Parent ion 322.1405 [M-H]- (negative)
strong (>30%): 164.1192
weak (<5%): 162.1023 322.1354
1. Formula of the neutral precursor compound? C15H21N3O5
2. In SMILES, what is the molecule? Cc1nc(C2CCN(C(=O)OC3CCOC3)CC2)[nH]c1C(=O)O
3. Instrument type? Bruker timsTOF Pro 2
4. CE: 40 eV
5. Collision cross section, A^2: 199.2
